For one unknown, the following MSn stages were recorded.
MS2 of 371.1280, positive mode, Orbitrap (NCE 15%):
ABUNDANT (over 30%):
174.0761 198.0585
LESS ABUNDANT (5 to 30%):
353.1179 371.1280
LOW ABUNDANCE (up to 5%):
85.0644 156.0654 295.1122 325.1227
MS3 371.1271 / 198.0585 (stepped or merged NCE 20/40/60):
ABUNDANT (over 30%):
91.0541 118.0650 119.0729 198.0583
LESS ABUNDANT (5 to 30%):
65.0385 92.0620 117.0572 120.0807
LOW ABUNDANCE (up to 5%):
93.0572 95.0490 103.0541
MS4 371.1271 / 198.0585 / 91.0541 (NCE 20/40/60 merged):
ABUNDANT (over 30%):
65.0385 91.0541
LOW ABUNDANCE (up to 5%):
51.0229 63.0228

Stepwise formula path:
C16H23N2O6S+, minus C7H11NO4 gives C9H12NO2S+
Selected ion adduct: [M+H]+. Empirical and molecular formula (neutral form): C16H22N2O6S. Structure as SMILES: CC(NC(=O)C1(C(=O)O)CCOCC1)c1cccc(NS(C)(=O)=O)c1.
